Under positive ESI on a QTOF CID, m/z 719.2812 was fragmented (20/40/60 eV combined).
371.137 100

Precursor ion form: [2M+Na]+
What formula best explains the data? C21H20N2O3
Determine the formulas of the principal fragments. 371.137 C21H20N2NaO3+
